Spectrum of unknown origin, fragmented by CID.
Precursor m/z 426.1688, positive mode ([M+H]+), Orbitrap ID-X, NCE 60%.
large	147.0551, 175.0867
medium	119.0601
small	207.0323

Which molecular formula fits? C22H24ClN5O2
Proper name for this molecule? domperidone
What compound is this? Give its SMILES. O=c1[nH]c2ccccc2n1CCCN1CCC(n2c(=O)[nH]c3cc(Cl)ccc32)CC1
